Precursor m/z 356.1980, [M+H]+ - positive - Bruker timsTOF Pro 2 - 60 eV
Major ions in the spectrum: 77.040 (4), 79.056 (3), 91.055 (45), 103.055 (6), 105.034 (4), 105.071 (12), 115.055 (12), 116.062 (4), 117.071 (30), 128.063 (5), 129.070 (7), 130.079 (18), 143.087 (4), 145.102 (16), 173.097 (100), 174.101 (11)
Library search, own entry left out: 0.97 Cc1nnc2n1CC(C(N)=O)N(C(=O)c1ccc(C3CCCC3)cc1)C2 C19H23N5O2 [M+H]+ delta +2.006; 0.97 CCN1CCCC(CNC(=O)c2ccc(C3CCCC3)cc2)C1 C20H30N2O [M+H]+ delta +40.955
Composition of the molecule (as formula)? C20H25N3O3
Identify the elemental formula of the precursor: C20H26N3O3+
Fragment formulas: 173.097 C12H13O+; 145.102 C11H13+; 130.079 C10H10+; 117.071 C9H9+; 91.055 C7H7+
How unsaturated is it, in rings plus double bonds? 10
Contained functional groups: amide; benzene ring; morpholine
What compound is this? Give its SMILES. Cc1nnc(C2CN(C(=O)c3ccc(C4CCCC4)cc3)CC(C)O2)o1
Proper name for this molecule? (2R,6R)-4-(4-cyclopentylbenzoyl)-2-methyl-6-(5-methyl-1,3,4-oxadiazol-2-yl)morpholine
